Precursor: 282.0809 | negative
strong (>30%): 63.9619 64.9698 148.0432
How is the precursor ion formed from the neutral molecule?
[M-H]-
State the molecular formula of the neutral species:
C13H17NO4S
Give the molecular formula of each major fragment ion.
148.0432 C5H10NO2S-, 64.9698 HO2S-, 63.9619 O2S-
Which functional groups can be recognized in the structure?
carboxylic acid; sulfonamide; benzene ring; piperidine
Canonical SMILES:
C1CCCCN1S(=O)(=O)c1cc(C(=O)O)ccc1C
Instrument:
Orbitrap ID-X
Energy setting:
NCE 60
